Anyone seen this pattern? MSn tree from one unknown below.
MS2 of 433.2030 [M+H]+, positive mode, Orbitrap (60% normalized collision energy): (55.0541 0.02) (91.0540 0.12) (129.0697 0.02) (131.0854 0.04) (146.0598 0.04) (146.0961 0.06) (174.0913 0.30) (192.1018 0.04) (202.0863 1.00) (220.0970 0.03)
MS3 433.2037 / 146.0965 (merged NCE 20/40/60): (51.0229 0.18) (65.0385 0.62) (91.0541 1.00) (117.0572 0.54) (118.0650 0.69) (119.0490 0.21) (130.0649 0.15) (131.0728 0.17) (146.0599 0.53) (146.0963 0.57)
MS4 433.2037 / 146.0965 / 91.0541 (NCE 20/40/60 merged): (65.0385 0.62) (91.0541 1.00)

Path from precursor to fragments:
C25H26FN4O2+, minus C15H14FN3O2 gives C10H12N+, minus C3H5N gives C7H7+
Anyone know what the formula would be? C25H25FN4O2. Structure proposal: c1c(-c2ccc(F)cc2)nn2c1CN(C(=O)c1ccc(C)c(N3CCCC3=O)c1)CCC2.
